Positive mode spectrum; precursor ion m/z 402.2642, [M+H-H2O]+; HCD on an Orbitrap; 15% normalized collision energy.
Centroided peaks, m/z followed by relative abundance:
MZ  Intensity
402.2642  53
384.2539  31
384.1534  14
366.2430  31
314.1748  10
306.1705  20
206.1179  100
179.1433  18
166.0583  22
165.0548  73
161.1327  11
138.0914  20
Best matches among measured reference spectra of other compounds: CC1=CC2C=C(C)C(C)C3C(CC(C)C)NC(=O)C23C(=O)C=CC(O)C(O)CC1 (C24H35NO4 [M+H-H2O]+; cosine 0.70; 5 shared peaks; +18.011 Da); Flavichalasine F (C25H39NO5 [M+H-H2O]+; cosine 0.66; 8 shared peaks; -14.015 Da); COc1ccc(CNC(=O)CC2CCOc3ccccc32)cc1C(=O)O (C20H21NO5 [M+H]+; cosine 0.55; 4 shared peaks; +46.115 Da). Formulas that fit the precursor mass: C24H37NO5 (+0.8 ppm), C21H38FNO6 (-2.0 ppm), C17H34F5N5O (-2.1 ppm), C18H38N5O4P (+3.2 ppm), C25H38FNOS (+4.0 ppm); 18 CHNOPSFCl formulas within 5 ppm. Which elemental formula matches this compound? C24H37NO5. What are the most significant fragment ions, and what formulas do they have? 384.2539 C24H34NO3+; 366.2430 C24H32NO2+; 306.1705 C17H24NO4+. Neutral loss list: H2O (water) to 384.2539; H4O2 (two waters) to 366.2430. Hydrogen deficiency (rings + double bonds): 7. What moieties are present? lactam, ketone, alcohol. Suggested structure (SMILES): CC1=CC2C=C(C)C(C)C3C(CC(C)C)NC(=O)C23C(=O)CC(O)C(O)C(O)CC1. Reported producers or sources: Aspergillus flavipes, Ericameria laricifolia.
